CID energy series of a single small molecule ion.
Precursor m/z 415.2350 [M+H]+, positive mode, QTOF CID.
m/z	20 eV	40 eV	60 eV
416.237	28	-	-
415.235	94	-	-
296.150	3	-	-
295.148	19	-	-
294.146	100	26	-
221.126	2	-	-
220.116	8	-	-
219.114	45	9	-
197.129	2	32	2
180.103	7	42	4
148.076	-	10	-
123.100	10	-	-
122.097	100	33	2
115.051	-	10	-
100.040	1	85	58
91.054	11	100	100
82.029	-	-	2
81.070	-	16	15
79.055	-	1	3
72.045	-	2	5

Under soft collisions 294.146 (C14H20N3O4+) leads; under hard collisions 91.054 (C7H7+) leads.
fragments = 294.146 C14H20N3O4+, 219.114 C12H15N2O2+, 197.129 C10H17N2O2+, 180.103 C10H14NO2+, 148.076 C9H10NO+, 122.097 C8H12N+, 100.040 C4H6NO2+, 91.054 C7H7+
formula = C22H30N4O4
smiles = CN(Cc1ccccc1)C(=O)NCCC(=O)NC1CCC(N2C(=O)CCC2=O)CC1
